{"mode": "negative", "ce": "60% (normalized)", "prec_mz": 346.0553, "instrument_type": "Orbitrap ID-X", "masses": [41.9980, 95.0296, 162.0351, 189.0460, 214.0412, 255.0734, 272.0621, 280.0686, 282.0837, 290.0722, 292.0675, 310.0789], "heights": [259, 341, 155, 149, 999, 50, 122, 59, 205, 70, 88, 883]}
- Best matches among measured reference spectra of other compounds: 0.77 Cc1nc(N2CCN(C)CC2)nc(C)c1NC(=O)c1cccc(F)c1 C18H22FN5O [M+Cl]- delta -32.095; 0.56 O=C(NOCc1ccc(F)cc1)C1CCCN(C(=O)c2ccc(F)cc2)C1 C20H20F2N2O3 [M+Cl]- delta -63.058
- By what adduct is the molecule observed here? [M+Cl]-
- Formulas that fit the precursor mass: C20H10FN3 (+0.1 ppm), C7H17F4N5S2 (-0.8 ppm), C17H11F2N3O (-3.6 ppm), C10H16F2N3O4P (+4.0 ppm), C12H17N5OS2 (-5.0 ppm); 26 CHNOPSFCl formulas within 5 ppm
- Which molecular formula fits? C17H11F2N3O
- Major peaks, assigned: 310.0789 C17H10F2N3O-; 282.0837 C16H10F2N3-; 272.0621 C17H7FN3-; 95.0296 C6H4F-; 41.9980 CNO-
- Structure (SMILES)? O=C(Nc1cnc(-c2ccc(F)cc2)nc1)c1ccc(F)cc1
